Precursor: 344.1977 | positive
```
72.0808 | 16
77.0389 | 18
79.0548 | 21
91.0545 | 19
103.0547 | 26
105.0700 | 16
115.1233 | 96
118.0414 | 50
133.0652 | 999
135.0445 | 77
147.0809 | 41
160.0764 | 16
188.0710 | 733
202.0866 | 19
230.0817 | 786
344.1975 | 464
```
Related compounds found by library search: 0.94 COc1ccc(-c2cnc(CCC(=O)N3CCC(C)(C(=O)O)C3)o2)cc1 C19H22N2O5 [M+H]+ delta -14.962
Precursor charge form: [M+H]+
Neutral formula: C19H25N3O3
Ion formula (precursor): C19H26N3O3+
Label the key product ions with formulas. 230.0817 C13H12NO3+, 188.0710 C11H10NO2+, 115.1233 C6H15N2+
Seeing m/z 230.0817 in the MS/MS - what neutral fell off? C6H14N2
Any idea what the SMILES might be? CCN1CCN(C(=O)CCc2ncc(-c3ccc(OC)cc3)o2)CC1
MS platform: Bruker timsTOF Pro 2
Energy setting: 20/40/60 eV combined
CCS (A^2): 190.4
